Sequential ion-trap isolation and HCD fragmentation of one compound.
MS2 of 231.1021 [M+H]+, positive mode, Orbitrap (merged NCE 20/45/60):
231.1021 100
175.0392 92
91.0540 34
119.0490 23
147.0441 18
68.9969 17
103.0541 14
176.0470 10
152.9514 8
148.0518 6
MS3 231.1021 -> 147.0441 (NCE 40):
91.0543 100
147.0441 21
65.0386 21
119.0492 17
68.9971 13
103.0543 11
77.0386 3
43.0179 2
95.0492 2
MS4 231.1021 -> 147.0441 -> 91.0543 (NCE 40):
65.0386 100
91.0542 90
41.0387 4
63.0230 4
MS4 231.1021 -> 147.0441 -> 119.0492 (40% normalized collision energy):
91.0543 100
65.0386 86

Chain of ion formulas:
C14H15O3+ -(C5H8O)-> C9H7O2+ -(C2O2)-> C7H7+
C14H15O3+ -(C5H8O)-> C9H7O2+ -(CO)-> C8H7O+
Formula	C14H14O3
Class	Coumarins and derivatives / Hydroxycoumarins
Np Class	Shikimates and Phenylpropanoids > Coumarins
Name	Demethylsuberosin
Smiles	CC(C)=CCc1cc2ccc(=O)oc2cc1O
Reported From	Angelica gigas, Brosimum rubescens, Citrus sulcata, among others
